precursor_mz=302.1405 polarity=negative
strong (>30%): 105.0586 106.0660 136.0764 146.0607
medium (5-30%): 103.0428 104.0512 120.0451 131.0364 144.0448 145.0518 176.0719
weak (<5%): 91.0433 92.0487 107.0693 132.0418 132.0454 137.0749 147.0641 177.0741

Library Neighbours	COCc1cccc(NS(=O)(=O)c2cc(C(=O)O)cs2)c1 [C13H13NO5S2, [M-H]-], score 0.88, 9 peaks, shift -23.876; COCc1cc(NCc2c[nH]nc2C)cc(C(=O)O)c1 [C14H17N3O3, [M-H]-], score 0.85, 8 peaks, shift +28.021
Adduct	[M-H]-
Formula	C17H21NO4
Fragments	146.0607 C9H8NO-, 136.0764 C8H10NO-, 106.0660 C7H8N-, 105.0586 C7H7N-, 103.0428 C7H5N-
Groups	carboxylic acid, amide, methoxy, benzene ring
Smiles	OC(=O)c1cc(COC)cc(NC(=O)CC2=CCCCC2)c1
Name	3-[2-(cyclohex-1-en-1-yl)acetamido]-5-(methoxymethyl)benzoic acid
Instrument	Bruker timsTOF Pro 2
Collision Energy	60 eV
Ccs	179.7
